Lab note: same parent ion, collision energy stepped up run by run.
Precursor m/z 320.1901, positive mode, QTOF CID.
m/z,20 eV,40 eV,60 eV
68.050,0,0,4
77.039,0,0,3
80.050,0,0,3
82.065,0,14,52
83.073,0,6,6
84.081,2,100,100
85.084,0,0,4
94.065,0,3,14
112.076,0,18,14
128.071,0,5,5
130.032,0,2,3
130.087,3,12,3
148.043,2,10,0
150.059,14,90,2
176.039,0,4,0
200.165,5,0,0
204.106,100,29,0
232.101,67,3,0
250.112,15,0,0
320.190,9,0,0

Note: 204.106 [C9H18NO2S+] is the top peak at low CE, replaced by 84.081 [C5H10N+] once the energy is high.
What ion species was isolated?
[M+H]+
State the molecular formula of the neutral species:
C15H29NO4S
Predicted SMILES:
CCCCS(=O)(=O)N1CCC(C(=O)OCC(C)(C)C)CC1
